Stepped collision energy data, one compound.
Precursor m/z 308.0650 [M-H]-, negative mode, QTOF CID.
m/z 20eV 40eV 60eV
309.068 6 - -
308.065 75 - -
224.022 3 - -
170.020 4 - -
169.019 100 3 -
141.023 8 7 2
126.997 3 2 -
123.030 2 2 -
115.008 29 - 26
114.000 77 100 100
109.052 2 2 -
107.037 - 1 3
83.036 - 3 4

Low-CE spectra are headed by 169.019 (C5H5N4OS-); high-CE spectra are headed by 114.000 (C4H4NOS-).
{"formula": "C12H15N5OS2", "smiles": "CC(Sc1nnc(N)[nH]1)C(=O)N1CCc2sccc2C1"}
